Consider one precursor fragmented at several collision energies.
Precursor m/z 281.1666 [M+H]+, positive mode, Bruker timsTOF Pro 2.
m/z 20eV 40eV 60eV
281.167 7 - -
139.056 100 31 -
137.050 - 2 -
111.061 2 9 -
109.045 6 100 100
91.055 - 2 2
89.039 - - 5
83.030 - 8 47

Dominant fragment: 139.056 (C8H8FO+) at low energy, 109.045 (C7H6F+) at high energy.
Q: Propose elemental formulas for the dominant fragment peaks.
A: 139.056 C8H8FO+, 109.045 C7H6F+, 83.030 C5H4F+
Q: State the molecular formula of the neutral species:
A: C15H21FN2O2
Q: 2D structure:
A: c1(OC)ccc(F)cc1CNC1CCN(C(C)=O)CC1
